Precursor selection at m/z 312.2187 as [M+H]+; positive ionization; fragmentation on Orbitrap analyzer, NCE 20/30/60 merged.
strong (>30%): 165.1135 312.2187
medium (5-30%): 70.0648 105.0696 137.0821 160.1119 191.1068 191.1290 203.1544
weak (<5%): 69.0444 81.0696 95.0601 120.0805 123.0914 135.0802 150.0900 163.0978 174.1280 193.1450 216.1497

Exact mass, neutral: 311.2110. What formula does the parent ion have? C18H26N5+. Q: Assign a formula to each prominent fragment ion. 165.1135 C8H13N4+, 137.0821 C6H9N4+, 105.0696 C8H9+. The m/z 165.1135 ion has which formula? C8H13N4+. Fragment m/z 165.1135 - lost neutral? C10H13N. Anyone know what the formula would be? C18H25N5. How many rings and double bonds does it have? 9. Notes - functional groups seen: tertiary amine; benzene ring; piperazine; pyrimidine. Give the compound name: N-ethyl-2-[4-(2-phenylethyl)piperazin-1-yl]pyrimidin-4-amine. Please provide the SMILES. CCNc1ccnc(N2CCN(CCc3ccccc3)CC2)n1.
